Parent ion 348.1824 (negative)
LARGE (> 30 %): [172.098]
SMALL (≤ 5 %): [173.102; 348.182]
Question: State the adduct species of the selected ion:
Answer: [M-H]-
Question: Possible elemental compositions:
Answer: C12H27N7O3S (+0.2 ppm), C19H27NO5 (+2.2 ppm), C17H32FNOS2 (-3.6 ppm), C16H31NO5S (-7.5 ppm); 30 CHNOPSFCl formulas within 10 ppm
Question: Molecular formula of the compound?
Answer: C19H27NO5
Question: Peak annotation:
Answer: 172.098 C8H14NO3-
Question: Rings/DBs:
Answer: 7
Question: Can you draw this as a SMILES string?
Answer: C1CC(N(CCC(=O)O)C(=O)Cc2ccccc2OC(C)C)CCO1
Question: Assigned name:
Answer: 3-[N-(oxan-4-yl)-2-[2-(propan-2-yloxy)phenyl]acetamido]propanoic acid
Question: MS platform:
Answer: Bruker timsTOF Pro 2
Question: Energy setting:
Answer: 20 eV
Question: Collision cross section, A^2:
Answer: 188.9
